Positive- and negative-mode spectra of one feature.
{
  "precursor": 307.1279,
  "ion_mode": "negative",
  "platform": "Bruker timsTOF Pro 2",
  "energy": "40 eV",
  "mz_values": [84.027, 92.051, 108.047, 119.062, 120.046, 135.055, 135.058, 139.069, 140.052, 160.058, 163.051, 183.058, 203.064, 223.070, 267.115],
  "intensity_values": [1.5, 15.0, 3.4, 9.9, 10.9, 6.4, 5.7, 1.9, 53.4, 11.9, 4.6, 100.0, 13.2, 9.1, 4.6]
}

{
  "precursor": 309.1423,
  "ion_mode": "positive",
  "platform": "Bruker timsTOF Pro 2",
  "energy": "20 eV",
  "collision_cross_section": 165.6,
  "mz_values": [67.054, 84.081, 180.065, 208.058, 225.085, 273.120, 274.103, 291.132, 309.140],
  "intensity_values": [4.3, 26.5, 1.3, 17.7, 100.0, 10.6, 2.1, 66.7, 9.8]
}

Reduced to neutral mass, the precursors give 308.1352 from 307.1279 as [M-H]-; 308.1350 from 309.1423 as [M+H]+.
What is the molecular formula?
C13H19F3N2O3
MS2 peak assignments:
from the [M+H]+ precursor, 291.132 C13H18F3N2O2+, 273.120 C13H16F3N2O+, 225.085 C8H12F3N2O2+, 208.058 C8H9F3NO2+, 84.081 C5H10N+
Structural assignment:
C1CC(C(=O)NC2CC(C)(O)C2)C(=O)N(CC(F)(F)F)C1
